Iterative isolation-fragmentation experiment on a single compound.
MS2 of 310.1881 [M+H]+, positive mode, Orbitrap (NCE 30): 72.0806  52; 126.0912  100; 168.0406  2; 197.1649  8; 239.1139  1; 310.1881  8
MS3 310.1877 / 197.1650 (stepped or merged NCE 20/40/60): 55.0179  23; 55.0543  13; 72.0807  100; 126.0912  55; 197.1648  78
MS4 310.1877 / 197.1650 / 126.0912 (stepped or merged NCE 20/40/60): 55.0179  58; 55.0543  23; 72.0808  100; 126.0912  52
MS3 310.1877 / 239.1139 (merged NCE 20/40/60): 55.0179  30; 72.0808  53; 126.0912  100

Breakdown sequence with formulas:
C14H24N5O3+, minus C3H3N3O2 gives C11H21N2O+, minus C4H9N gives C7H12NO+
C14H24N5O3+, minus C4H9N gives C10H15N4O3+
Q: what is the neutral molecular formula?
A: C14H23N5O3
Q: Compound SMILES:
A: CC(C)(CNC(=O)CCn1cc([N+](=O)[O-])cn1)N1CCCC1
